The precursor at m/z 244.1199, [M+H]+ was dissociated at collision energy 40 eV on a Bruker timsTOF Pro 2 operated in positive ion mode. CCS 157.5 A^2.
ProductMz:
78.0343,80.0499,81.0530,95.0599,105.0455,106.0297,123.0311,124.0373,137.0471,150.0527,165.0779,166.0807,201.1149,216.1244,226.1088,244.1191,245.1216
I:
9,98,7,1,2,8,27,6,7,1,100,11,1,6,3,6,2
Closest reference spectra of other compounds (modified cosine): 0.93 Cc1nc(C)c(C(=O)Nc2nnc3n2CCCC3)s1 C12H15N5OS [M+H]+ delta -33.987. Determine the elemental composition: C12H13N5O. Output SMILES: O=C(Nc1nnc2n1CCCC2)c1ccncc1. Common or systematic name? N-{5H,6H,7H,8H-[1,2,4]triazolo[4,3-a]pyridin-3-yl}pyridine-4-carboxamide.
